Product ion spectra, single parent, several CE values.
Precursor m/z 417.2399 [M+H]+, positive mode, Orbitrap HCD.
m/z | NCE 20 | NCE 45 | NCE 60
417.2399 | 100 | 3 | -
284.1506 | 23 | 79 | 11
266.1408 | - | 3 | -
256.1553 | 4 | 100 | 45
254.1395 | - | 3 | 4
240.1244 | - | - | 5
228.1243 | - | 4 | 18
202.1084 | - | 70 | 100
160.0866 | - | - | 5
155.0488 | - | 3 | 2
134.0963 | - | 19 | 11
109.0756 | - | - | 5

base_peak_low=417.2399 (C24H29N6O+); base_peak_high=202.1084 (C10H12N5+)
fragments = 284.1506 C15H18N5O+; 256.1553 C14H18N5+; 228.1243 C12H14N5+; 202.1084 C10H12N5+; 134.0963 C9H12N+
formula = C24H28N6O
smiles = Cc1cc(C)n(-c2ccnc(N3CCC(C(=O)N4CCc5ccccc5C4)CC3)n2)n1
name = 2-{1-[4-(3,5-DIMETHYL-1H-PYRAZOL-1-YL)PYRIMIDIN-2-YL]PIPERIDINE-4-CARBONYL}-1,2,3,4-TETRAHYDROISOQUINOLINE
